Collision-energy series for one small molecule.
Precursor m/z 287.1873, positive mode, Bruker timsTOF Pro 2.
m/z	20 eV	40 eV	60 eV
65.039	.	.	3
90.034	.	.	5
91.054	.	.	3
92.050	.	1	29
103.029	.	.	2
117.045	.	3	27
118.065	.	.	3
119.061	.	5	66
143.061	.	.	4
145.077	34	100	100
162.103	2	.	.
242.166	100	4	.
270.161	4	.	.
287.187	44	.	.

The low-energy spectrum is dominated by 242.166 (C15H20N3+), the high-energy spectrum by 145.077 (C9H9N2+).
1. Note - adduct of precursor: [M+H]+
2. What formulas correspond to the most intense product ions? 242.166 C15H20N3+, 145.077 C9H9N2+, 119.061 C7H7N2+, 117.045 C7H5N2+, 92.050 C6H6N+
3. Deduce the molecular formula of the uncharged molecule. C16H22N4O
4. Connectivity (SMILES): Cc1cccc2nc(CNC3(C(N)=O)CCCCC3)cn12
